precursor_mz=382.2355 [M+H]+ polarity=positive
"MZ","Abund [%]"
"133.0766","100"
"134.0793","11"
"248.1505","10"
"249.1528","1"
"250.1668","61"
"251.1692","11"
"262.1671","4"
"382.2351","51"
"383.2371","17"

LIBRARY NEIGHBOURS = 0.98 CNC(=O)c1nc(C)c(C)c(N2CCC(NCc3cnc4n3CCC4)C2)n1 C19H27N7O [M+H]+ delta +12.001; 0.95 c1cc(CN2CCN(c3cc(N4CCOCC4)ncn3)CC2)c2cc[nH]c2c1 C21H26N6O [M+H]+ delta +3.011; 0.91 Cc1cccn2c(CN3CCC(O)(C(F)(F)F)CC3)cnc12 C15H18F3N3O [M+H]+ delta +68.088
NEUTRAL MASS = 381.2277
FORMULA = C20H27N7O
FRAGMENTS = 262.1671 C13H20N5O+, 250.1668 C12H20N5O+, 248.1505 C12H18N5O+, 133.0766 C8H9N2+
SMILES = CNC(=O)c1nc(C)c(C)c(N2CCC(NCc3cc(C#N)n(C)c3C)C2)n1
INSTRUMENT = Bruker timsTOF Pro 2
COLLISION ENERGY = 20 eV
CCS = 188.5
